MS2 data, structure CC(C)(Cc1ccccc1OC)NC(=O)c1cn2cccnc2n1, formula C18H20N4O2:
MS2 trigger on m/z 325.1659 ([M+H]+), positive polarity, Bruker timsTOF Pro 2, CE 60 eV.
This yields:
65.0387=2 [C5H5+] 66.0339=3 [C4H4N+]
77.0389=5 [C6H5+] 91.0544=67 [C7H7+]
93.0706=4 [C7H9+] 105.0703=3 [C8H9+]
118.0405=26 [C6H4N3+] 121.0655=16 [C8H9O+]
146.0357=100 [C7H4N3O+]
CCS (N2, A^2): 178.0
